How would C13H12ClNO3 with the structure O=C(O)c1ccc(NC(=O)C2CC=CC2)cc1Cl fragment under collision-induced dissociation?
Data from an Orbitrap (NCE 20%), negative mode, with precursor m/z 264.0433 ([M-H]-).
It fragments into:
126.0109, 2
184.0760, 4
220.0526, 18
264.0424, 100
